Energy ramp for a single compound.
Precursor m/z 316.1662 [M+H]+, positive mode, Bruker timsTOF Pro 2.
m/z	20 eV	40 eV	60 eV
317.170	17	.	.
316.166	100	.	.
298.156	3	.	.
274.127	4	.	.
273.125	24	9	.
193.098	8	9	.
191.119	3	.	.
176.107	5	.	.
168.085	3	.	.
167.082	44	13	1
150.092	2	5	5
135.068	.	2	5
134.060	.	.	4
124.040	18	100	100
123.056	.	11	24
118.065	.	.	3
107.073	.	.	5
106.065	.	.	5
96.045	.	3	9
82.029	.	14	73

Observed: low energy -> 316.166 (C17H22N3O3+) base peak; high energy -> 124.040 (C6H6NO2+) base peak.
fragments	273.125 C15H17N2O3+; 167.082 C8H11N2O2+; 124.040 C6H6NO2+; 123.056 C6H7N2O+; 82.029 C4H4NO+
formula	C17H21N3O3
smiles	COc1cccc(N2CCN(C(=O)c3nc(C)oc3C)CC2)c1
